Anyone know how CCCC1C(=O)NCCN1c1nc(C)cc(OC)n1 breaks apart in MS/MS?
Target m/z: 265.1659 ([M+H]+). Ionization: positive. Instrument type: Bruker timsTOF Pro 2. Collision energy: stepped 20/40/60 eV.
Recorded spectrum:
over 30%: m/z 166.0980,237.1717
5 to 30%: m/z 109.0766,123.0559,151.0743,265.1666
up to 5%: m/z 82.0657,83.0610,110.0607,123.0794,140.0822,150.0668
CCS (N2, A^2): 162.4
